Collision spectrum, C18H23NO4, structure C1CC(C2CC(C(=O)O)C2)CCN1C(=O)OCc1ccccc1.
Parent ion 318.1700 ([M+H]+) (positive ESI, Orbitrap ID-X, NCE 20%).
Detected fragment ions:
m/e: 91.054; 182.117; 240.122; 274.181
int: 100; 5; 3; 8
